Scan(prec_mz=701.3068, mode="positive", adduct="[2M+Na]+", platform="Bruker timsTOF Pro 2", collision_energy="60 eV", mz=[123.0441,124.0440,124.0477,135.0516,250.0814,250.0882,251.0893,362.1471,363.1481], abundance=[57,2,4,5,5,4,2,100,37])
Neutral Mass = 339.1583
Formula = C19H21N3O3
Rdbe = 11
Smiles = CCCc1nc(C(NC(=O)c2cc(C)oc2C)c2ccccc2)no1
